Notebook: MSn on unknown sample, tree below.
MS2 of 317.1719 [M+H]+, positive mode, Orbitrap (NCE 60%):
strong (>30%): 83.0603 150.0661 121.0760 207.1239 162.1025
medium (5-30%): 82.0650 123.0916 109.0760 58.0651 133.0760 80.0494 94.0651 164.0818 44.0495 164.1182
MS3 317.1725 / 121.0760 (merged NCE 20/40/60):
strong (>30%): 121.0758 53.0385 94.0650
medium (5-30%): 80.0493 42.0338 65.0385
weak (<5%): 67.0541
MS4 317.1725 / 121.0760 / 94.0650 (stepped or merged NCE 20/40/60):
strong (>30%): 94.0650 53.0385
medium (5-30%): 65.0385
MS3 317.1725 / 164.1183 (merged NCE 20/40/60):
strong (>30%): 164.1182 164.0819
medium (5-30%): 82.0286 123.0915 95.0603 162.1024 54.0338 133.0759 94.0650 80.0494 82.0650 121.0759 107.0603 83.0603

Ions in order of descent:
C15H21N6O2+, minus C8H12N4O2 gives C7H9N2+, minus CHN gives C6H8N+
C15H21N6O2+, minus C6H7N3O2 gives C9H14N3+
Identify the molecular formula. C15H20N6O2. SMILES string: CN1CC(NC(=O)c2nc(C3CC3)no2)C(c2cncn2C)C1.
